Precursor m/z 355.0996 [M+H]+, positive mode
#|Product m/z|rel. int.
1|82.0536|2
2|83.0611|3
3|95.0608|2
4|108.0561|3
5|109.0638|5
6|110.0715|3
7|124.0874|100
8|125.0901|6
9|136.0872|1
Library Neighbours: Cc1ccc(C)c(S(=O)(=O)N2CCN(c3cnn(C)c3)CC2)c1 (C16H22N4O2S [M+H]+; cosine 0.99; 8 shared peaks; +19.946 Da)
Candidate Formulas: C18H20F2OS2 (-0.1 ppm), C15H19ClN4O2S (+1.7 ppm), C11H12F2N10S (-3.4 ppm); 120 CHNOPSFCl formulas within 10 ppm
Formula: C15H19ClN4O2S
Precursor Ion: C15H20ClN4O2S+
Fragments: 124.0874 C6H10N3+; 110.0715 C5H8N3+; 83.0611 C4H7N2+
Smiles: Cn1cc(N2CCN(S(=O)(=O)c3c(C)cccc3Cl)CC2)cn1
Instrument: Bruker timsTOF Pro 2
Collision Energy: 60 eV
Ccs: 176.9
